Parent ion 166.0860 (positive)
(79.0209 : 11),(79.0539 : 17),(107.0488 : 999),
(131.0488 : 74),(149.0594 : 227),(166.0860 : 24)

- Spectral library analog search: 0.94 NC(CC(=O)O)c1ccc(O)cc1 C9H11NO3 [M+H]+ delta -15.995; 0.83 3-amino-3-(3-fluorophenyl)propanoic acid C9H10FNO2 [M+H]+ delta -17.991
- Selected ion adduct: [M+H]+
- Determine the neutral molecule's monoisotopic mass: 165.0790
- Which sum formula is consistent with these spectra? C9H11NO2
- Looking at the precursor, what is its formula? C9H12NO2+
- Major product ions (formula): 149.0594 C9H9O2+; 131.0488 C9H7O+
- Which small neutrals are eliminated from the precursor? H3N (ammonia) to 149.0594
- Substructure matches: carboxylic acid, primary amine, benzene ring
- Translate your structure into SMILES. NC(CC(=O)O)c1ccccc1
- Which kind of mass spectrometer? Orbitrap ID-X
- Energy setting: NCE 15%
